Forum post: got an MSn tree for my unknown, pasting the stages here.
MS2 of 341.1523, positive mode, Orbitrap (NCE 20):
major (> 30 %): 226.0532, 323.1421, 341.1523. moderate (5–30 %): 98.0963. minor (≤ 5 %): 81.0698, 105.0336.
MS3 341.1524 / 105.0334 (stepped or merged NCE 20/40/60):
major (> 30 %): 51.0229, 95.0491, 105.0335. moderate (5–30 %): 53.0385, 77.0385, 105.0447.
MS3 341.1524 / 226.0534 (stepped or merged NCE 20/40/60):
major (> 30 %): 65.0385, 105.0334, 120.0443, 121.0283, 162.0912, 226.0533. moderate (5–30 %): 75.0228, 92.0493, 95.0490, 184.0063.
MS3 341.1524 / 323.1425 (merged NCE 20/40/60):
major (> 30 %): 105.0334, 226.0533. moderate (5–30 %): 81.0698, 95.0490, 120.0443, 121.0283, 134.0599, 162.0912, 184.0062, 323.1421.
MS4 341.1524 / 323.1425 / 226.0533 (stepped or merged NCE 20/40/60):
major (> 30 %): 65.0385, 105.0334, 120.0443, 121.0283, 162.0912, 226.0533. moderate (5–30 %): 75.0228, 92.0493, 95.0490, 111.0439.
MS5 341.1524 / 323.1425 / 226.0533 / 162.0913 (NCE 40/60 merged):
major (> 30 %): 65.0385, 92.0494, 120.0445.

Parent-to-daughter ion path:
C16H25N2O4S+, minus C9H20N2O3S gives C7H5O+
C16H25N2O4S+, minus C6H13NO gives C10H12NO3S+
C16H25N2O4S+, minus H2O gives C16H23N2O3S+, minus C6H11N gives C10H12NO3S+, minus O2S gives C10H12NO+
Question: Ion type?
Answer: [M+H]+
Question: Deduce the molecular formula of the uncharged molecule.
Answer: C16H24N2O4S
Question: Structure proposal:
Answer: CC(C)NS(=O)(=O)c1ccc(C(=O)N2CCC(C)C(O)C2)cc1
Question: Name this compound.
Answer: 4-(3-hydroxy-4-methylpiperidine-1-carbonyl)-N-(propan-2-yl)benzene-1-sulfonamide
